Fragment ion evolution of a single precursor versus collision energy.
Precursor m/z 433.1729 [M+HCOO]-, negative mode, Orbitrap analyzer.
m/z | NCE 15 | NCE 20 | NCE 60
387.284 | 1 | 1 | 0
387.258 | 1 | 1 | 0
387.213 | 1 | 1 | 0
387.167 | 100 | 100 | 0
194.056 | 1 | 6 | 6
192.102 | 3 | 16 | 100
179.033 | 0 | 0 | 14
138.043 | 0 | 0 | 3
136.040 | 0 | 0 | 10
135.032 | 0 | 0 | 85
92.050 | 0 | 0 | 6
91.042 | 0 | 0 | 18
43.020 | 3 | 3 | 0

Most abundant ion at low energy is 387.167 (C19H23N4O5-); at high energy it is 192.102 (C11H14NO2-).
Question: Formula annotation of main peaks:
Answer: 387.167 C19H23N4O5-; 192.102 C11H14NO2-; 179.033 C7H5N3O3-; 91.042 C6H5N-
Question: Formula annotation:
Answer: C19H24N4O5
Question: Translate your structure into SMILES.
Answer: CCCCOC(=O)c1ccc(NC(=O)CNC(=O)c2cn(C)nc2OC)cc1
